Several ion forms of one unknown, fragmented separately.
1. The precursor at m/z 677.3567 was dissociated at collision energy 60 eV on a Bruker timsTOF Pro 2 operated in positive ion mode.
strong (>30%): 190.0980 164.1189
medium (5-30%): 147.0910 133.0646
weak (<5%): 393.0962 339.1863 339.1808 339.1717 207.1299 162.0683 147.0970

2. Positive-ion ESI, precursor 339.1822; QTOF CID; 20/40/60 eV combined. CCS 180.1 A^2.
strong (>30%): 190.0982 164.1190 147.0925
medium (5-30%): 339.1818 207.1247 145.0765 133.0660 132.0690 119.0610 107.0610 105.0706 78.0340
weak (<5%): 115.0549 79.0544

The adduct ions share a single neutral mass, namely 338.1747 from 677.3567 as [2M+H]+; 338.1749 from 339.1822 as [M+H]+.
Formula: C19H22N4O2
Fragments: from the [M+H]+ precursor, 190.0982 C10H12N3O+; 164.1190 C9H14N3+; 147.0925 C9H11N2+; 133.0660 C9H9O+; 105.0706 C8H9+
Smiles: O=C(NC1CCN(c2ccccn2)C1)NC1c2ccccc2CC1O
